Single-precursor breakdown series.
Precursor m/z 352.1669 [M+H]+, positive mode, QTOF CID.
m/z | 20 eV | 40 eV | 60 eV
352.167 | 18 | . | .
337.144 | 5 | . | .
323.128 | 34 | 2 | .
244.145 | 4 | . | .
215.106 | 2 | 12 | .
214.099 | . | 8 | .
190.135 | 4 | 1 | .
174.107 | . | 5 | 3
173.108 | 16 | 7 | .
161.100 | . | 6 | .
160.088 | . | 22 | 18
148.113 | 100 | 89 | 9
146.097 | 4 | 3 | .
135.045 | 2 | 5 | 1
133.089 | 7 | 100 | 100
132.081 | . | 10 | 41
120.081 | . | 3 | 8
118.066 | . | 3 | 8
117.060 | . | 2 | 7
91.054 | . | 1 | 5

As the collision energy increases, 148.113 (C10H14N+) gives way to 133.089 (C9H11N+) as the dominant ion.
1. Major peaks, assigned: 323.128 C18H17N3O3+; 160.088 C9H10N3+; 148.113 C10H14N+; 133.089 C9H11N+; 132.081 C9H10N+
2. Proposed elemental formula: C20H21N3O3
3. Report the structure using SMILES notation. c1cccc2c1OCC(c1nc(CNc3c(C)cccc3CC)no1)O2
4. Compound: N-{[5-(2,3-dihydro-1,4-benzodioxin-2-yl)-1,2,4-oxadiazol-3-yl]methyl}-2-ethyl-6-methylaniline
